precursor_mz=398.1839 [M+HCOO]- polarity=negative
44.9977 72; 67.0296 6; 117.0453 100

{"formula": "C19H23N5O2", "smiles": "O=C(CCn1ccc2cccnc21)NC1CC(Cn2cccn2)CC1O", "instrument": "Orbitrap ID-X", "collision_energy": "NCE 60"}
